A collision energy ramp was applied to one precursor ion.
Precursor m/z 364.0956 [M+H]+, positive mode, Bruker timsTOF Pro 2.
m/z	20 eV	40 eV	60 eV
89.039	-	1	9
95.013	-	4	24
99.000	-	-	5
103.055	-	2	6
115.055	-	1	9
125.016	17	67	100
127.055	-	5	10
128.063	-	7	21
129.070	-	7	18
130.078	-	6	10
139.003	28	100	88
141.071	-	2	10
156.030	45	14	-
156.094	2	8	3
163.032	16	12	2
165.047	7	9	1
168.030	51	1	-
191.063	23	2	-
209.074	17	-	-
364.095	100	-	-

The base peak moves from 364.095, C18H19ClNO5+, at the lowest energy to 125.016, C7H6Cl+, at the highest.
Exercise: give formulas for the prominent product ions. 209.074 C12H14ClO+, 191.063 C12H12Cl+, 168.030 C7H6NO4+, 163.032 C10H8Cl+, 156.030 C6H6NO4+, 139.003 C6H3O4+, 130.078 C10H10+, 129.070 C10H9+. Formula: C18H18ClNO5. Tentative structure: O=C(O)c1ccc(C(=O)NCC2(c3ccccc3Cl)CCOCC2)o1.
